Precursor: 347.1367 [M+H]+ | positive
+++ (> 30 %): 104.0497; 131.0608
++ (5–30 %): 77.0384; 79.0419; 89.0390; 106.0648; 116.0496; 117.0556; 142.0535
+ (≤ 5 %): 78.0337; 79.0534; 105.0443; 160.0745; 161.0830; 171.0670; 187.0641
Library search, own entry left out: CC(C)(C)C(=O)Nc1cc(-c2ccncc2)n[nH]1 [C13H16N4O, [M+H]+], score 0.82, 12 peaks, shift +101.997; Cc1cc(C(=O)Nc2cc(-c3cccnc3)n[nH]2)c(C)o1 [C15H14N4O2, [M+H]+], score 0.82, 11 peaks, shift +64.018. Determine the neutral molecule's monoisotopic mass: 346.1291. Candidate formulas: C17H14N8O (+1.1 ppm), C14H29ClFO2PS (-1.2 ppm), C14H23F4O3P (-7.7 ppm); 76 CHNOPSFCl formulas within 10 ppm. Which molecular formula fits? C17H14N8O. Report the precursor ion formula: C17H15N8O+. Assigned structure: O=C(Cc1ccc(-n2cnnn2)cc1)Nc1cc(-c2ccncc2)n[nH]1. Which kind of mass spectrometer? Bruker timsTOF Pro 2. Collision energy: 60 eV. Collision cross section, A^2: 196.7.
